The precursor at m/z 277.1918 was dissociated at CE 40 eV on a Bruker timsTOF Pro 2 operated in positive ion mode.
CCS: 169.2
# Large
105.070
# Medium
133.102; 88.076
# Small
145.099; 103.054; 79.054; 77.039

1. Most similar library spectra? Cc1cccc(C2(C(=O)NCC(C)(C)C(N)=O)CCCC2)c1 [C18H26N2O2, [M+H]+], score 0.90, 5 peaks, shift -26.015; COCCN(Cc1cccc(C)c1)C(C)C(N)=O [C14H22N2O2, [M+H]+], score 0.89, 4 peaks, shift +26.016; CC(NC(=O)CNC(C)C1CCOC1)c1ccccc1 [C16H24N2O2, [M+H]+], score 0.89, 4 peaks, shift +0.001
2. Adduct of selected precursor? [M+H]+
3. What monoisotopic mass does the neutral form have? 276.1838
4. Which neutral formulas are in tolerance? C16H24N2O2 (+2.7 ppm), C15H29ClO2 (-3.9 ppm), C11H25ClN6 (+5.8 ppm), C9H21FN8O (+8.3 ppm); 8 CHNOPSFCl formulas within 10 ppm
5. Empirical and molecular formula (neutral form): C16H24N2O2
6. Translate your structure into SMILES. Cc1ccccc1CC(C)NCC(=O)N1CCOCC1
